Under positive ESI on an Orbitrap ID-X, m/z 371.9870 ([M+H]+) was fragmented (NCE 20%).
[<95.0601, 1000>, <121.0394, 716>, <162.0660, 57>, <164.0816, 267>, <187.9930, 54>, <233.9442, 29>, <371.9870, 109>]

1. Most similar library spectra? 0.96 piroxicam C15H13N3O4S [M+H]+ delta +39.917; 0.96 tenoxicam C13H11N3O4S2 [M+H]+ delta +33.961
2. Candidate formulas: C18H4ClF2NO4 (+0.1 ppm), C13H10ClN3O4S2 (-1.1 ppm), C14H2F5N3O2S (+2.5 ppm); 68 CHNOPSFCl formulas within 5 ppm
3. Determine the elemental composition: C13H10ClN3O4S2
4. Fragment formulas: 187.9930 C7H7ClNOS+; 164.0816 C8H10N3O+; 162.0660 C8H8N3O+; 121.0394 C6H5N2O+; 95.0601 C5H7N2+
5. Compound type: Organic acids and derivatives > Carboxylic acids and derivatives > Amino acids, peptides, and analogues
6. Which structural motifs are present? amide, sulfonamide, pyridine, thiophene, aryl chloride
7. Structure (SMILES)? CN1C(C(=O)Nc2ccccn2)=C(O)c2sc(Cl)cc2S1(=O)=O
8. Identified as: Lornoxicam
